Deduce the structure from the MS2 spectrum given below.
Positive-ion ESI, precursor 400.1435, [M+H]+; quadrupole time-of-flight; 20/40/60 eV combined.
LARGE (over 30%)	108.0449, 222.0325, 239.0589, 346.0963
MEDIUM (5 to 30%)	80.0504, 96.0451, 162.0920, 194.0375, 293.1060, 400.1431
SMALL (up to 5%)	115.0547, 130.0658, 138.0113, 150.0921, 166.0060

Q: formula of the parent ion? C21H23ClN3O3+. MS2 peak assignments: 346.0963 C17H17ClN3O3+, 239.0589 C11H12ClN2O2+, 222.0325 C11H9ClNO2+, 194.0375 C10H9ClNO+, 162.0920 C10H12NO+, 108.0449 C6H6NO+, 96.0451 C5H6NO+, 80.0504 C5H6N+. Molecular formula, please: C21H22ClN3O3. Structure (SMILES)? O=C(NCc1ccc(OCC2CC2)nc1)c1cc(N2CCCC2=O)ccc1Cl.
